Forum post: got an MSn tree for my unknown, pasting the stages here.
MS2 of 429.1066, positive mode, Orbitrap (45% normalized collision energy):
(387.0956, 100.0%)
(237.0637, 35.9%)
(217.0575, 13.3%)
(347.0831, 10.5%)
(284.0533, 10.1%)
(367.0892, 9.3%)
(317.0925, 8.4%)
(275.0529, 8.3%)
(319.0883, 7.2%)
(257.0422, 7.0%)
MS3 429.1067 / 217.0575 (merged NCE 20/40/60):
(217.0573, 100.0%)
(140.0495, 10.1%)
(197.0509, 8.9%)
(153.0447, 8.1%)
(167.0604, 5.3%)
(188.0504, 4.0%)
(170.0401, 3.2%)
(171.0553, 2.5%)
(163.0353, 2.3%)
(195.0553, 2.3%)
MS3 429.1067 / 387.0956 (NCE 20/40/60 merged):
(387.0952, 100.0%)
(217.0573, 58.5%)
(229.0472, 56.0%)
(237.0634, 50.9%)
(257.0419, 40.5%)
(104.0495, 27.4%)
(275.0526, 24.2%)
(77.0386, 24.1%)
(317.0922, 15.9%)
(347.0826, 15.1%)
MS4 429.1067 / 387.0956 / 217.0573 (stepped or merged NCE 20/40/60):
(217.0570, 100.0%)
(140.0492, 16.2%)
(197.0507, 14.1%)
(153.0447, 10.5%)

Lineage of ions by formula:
C22H16F3N2O4+, minus C2H2O gives C20H14F3N2O3+
ADDUCT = [M+H]+
FORMULA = C22H15F3N2O4
SMILES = CC(=O)Oc1ccc2c(=O)c(-c3cnn(-c4ccccc4)c3)c(C(F)(F)F)oc2c1C
